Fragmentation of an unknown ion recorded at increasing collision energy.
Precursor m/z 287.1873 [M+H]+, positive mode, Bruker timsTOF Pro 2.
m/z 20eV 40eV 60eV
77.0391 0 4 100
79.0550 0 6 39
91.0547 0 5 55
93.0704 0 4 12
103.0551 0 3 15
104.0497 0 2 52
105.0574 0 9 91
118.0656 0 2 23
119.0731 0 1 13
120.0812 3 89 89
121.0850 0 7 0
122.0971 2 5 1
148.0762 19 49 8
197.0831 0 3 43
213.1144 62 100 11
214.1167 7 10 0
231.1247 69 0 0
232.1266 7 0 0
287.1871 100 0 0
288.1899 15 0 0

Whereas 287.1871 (C16H23N4O+) is the most intense fragment under gentle conditions, 77.0391 (C6H5+) prevails under harsh ones.
Give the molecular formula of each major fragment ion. 231.1247 C12H15N4O+, 213.1144 C12H13N4+, 197.0831 C11H9N4+, 148.0762 C9H10NO+, 120.0812 C8H10N+, 119.0731 C8H9N+, 118.0656 C8H8N+, 105.0574 C7H7N+
Molecular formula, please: C16H22N4O
Propose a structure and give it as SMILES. CC(C)Cn1nccc1NC(=O)c1cccc(N(C)C)c1
